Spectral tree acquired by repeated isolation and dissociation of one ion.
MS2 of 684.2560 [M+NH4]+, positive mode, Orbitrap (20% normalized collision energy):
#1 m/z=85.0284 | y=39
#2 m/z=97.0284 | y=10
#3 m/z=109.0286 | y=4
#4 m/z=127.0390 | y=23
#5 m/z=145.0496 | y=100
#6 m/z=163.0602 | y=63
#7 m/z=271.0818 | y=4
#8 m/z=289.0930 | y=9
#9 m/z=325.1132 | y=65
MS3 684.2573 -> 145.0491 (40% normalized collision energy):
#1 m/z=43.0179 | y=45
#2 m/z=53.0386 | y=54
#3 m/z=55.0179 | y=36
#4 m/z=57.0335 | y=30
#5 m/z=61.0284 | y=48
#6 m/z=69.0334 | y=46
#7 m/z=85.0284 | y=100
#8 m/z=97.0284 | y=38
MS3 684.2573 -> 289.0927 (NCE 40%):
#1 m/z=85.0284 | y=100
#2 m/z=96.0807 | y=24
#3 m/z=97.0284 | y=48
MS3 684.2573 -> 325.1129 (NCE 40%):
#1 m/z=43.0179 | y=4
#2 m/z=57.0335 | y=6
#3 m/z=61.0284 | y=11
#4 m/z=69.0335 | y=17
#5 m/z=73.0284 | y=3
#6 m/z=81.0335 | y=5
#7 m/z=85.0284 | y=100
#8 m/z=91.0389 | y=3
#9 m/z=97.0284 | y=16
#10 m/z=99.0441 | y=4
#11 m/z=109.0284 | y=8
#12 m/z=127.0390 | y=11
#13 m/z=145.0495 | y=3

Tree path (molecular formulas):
C24H46NO21+ -(C18H37NO17)-> C6H9O4+
C24H46NO21+ -(C12H29NO13)-> C12H17O8+
C24H46NO21+ -(C12H25NO11)-> C12H21O10+
FORMULA	C24H42O21
CLASS	Organooxygen compounds / Carbohydrates and carbohydrate conjugates
SMILES	O1C(COC2OC(COC3OC(CO)C(O)C(O)C3O)C(O)C(O)C2O)C(O)C(O)C(O)C1OCC1OC(O)C(O)C(O)C1O
NAME	Isomaltotetraose
REPORTED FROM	Lentinula edodes
